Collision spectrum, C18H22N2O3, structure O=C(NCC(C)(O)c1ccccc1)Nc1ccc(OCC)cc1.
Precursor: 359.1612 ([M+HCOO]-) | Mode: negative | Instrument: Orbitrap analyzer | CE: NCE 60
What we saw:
- +++ (above 30% of base peak): 41.9983,44.9979,107.0377
